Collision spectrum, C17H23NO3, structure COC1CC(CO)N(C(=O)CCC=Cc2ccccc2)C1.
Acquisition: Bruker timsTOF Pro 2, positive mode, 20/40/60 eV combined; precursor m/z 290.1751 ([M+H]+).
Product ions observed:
ABUNDANT	117.070 [C9H9+]; 132.102 [C6H14NO2+]; 290.175 [C17H24NO3+]
LESS ABUNDANT	82.066 [C5H8N+]; 91.055 [C7H7+]; 100.076 [C5H10NO+]; 114.092 [C6H12NO+]; 115.055 [C9H7+]
LOW ABUNDANCE	80.050 [C5H6N+]; 131.086 [C10H11+]; 272.164 [C17H22NO2+]
CCS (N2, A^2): 244.4
